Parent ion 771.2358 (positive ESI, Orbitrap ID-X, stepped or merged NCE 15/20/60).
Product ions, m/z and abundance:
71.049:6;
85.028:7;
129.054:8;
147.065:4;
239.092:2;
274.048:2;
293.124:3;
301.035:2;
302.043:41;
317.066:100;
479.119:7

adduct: [M+H]+
formula: C34H42O20
smiles: COc1c(O)cc2oc(-c3ccc(O)cc3)c(OC3OC(COC4OC(C)C(O)C(O)C4O)C(O)C(O)C3OC3OC(C)C(O)C(O)C3O)c(=O)c2c1O
